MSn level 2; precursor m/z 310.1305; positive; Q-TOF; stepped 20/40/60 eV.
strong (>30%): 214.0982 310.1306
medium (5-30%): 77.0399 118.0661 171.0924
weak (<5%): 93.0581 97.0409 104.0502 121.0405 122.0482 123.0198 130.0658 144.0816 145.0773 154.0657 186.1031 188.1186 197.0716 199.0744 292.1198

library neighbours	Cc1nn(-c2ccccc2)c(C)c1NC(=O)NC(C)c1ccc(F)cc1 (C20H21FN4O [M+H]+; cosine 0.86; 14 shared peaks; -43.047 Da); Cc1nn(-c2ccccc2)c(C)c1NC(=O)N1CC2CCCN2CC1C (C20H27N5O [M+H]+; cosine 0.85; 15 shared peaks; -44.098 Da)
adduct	[M+H]+
formula	C16H15N5O2
precursor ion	C16H16N5O2+
fragments	214.0982 C12H12N3O+; 171.0924 C11H11N2+; 77.0399 C6H5+
diagnostic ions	77.0399 = phenyl
smiles	Cc1nn(-c2ccccc2)c(C)c1NC(=O)c1ccc(=O)[nH]n1
